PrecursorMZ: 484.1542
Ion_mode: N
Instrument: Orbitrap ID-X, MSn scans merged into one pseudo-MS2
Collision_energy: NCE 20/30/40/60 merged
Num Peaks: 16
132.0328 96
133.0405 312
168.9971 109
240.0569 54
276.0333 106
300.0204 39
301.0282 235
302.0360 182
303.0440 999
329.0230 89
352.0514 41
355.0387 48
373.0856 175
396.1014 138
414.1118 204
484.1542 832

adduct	[M-H]-
candidate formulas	C30H22F3NO2 (+2.5 ppm), C24H25ClFN5O3 (-3.1 ppm), C17H24F5N7O2S (-3.6 ppm); 159 CHNOPSFCl formulas within 5 ppm
formula	C24H25ClFN5O3
precursor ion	C24H24ClFN5O3-
fragments	373.0856 C21H14ClN4O-
class	Organoheterocyclic compounds > Diazanaphthalenes > Benzodiazines
smiles	CN(C)CC=CC(=O)Nc1cc2c(Nc3ccc(F)c(Cl)c3)ncnc2cc1OC1CCOC1
name	Afatinib
